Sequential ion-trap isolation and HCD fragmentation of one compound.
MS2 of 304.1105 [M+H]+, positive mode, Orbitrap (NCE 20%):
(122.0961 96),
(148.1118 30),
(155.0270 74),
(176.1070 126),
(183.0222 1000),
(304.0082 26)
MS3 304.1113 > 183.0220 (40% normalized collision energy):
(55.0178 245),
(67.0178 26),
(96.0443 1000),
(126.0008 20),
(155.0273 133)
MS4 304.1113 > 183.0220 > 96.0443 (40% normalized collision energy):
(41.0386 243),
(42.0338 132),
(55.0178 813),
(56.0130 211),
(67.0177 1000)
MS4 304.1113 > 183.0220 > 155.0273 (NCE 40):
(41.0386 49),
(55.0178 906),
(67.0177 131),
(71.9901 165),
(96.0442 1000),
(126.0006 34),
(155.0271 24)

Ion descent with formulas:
C15H18N3O2S+ -(C8H11N)-> C7H7N2O2S+ -(CO)-> C6H7N2OS+
{"formula": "C15H17N3O2S", "smiles": "Cc1ccc(C)c(NC(=O)CSc2nc(=O)cc(C)[nH]2)c1"}
